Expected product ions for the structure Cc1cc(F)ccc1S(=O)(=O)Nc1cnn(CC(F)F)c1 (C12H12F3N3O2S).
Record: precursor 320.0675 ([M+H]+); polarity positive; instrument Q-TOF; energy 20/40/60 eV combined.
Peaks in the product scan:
mz                 RelativeIntensity  annotation
========================================================
320.0681           1.000              C12H13F3N3O2S+
173.0078           0.049              C7H6FO2S+
147.0603           0.134
146.0528           0.227              C5H6F2N3+
120.0496           0.197
109.0451           0.235              C7H6F+
96.0558            0.240              C4H6N3+
92.0306            0.204
83.0293            0.046
69.0447            0.068              C3H5N2+
65.0197            0.034              C2H3F2+
